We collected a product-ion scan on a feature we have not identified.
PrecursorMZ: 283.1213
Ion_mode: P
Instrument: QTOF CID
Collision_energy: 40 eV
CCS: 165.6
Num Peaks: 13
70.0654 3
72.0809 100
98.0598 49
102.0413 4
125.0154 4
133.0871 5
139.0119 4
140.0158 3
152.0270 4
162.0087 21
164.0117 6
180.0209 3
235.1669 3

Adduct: [M+H]+
Neutral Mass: 282.1135
Precursor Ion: C14H20ClN2O2+
Fragments: 162.0087 C9H5ClN+; 133.0871 C9H11N+; 125.0154 C7H6Cl+; 98.0598 C5H8NO+; 72.0809 C4H10N+
Diagnostic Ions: 125.0154 = chlorobenzyl
Formula: C14H19ClN2O2
Rdbe: 6
Groups: methoxy, urea, benzene ring, aryl chloride
Smiles: COC(CNC(=O)N(C)C1CC1)c1ccc(Cl)cc1
